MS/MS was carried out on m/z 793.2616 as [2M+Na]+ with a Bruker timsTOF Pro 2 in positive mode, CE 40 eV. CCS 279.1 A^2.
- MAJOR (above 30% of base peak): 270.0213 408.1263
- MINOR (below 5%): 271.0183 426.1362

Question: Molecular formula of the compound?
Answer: C18H24FNO5S
